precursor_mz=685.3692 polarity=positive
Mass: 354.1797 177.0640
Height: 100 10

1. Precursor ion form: [2M+Na]+
2. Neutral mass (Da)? 331.1896
3. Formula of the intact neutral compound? C18H25N3O3
4. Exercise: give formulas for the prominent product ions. 354.1797 C18H25N3NaO3+; 177.0640 C7H10N2NaO2+
5. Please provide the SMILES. C1C(C)OC(c2ccccc2)CN1C(=O)NCC(=O)N1CCCC1
6. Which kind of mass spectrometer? Bruker timsTOF Pro 2
7. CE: stepped 20/40/60 eV
8. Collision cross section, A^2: 264.2
